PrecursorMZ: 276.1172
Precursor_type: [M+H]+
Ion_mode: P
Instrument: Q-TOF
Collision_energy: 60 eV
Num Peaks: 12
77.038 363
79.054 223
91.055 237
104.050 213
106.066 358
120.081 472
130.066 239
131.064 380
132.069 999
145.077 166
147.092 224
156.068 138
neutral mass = 275.1092
formula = C14H17N3OS
rdbe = 8
smiles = CSCC(=O)Nc1cc(C)nn1-c1ccc(C)cc1
